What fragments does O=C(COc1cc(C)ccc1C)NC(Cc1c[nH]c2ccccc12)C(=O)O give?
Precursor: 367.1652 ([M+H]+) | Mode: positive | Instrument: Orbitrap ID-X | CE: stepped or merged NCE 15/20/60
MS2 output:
105.069	27
130.065	49
144.080	32
158.083	17
170.060	17
188.070	30
321.159	100
367.165	15
